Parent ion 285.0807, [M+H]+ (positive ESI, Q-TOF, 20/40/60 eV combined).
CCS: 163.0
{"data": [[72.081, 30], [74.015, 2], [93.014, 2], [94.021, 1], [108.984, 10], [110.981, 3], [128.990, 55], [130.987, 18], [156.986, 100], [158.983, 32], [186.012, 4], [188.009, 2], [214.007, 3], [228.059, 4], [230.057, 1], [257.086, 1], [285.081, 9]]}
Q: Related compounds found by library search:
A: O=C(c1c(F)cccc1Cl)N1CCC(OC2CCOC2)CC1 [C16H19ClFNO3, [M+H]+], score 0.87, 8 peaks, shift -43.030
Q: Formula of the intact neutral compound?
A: C13H14ClFN2O2
Q: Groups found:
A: amide, lactam, benzene ring, piperazine, aryl fluoride, aryl chloride
Q: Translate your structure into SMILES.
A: CC1(C)CNC(=O)CN1C(=O)c1ccc(F)c(Cl)c1
Q: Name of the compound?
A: 4-(3-chloro-4-fluorobenzoyl)-5,5-dimethylpiperazin-2-one
